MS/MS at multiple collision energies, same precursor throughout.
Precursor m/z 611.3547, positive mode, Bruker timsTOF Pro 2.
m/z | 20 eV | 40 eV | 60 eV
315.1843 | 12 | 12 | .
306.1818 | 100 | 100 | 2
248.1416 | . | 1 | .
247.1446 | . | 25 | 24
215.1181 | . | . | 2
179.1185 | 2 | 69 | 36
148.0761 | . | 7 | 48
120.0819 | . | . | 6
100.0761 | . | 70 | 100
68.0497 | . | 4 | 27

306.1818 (C16H24N3O3+) is most intense at low collision energy but is overtaken by 100.0761 (C5H10NO+) at high collision energy.
1. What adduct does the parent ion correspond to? [2M+H]+
2. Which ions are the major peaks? 306.1818 C16H24N3O3+; 247.1446 C14H19N2O2+; 179.1185 C10H15N2O+; 148.0761 C9H10NO+; 100.0761 C5H10NO+; 68.0497 C4H6N+
3. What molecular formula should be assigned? C16H23N3O3
4. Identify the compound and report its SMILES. CNC(=O)c1ccc(CN(C)C(=O)C2CC(OC)CN2)cc1
5. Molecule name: (2S,4S)-4-methoxy-N-methyl-N-{[4-(methylcarbamoyl)phenyl]methyl}pyrrolidine-2-carboxamide
